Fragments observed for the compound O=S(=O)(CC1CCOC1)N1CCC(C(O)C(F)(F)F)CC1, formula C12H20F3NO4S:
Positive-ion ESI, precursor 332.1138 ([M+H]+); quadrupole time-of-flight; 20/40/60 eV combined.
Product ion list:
67.054 | 6; 83.049 | 17; 85.065 | 6; 115.035 | 4; 149.027 | 30; 182.079 | 5; 184.095 | 12; 196.095 | 39; 268.153 | 35; 332.114 | 100
Collision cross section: 163.1
